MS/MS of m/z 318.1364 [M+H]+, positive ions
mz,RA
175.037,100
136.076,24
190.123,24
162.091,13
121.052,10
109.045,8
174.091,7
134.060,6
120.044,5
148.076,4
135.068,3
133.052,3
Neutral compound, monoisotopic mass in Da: 317.1295
Which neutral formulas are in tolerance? C17H20ClN3O (-1.2 ppm), C11H24FNO6S (-5.4 ppm), C10H25ClN3O4P (+6.3 ppm); 42 CHNOPSFCl formulas within 10 ppm
What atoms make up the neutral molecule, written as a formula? C17H20ClN3O
Which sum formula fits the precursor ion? C17H21ClN3O+
Give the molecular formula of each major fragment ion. 190.123 C12H16NO+, 174.091 C11H12NO+, 162.091 C10H12NO+, 136.076 C8H10NO+, 134.060 C8H8NO+
Canonical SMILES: COc1ccccc1N1CCC(Nc2ccc(Cl)cn2)CC1
Instrument: Bruker timsTOF Pro 2
Energy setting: 40 eV
CCS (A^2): 171.9
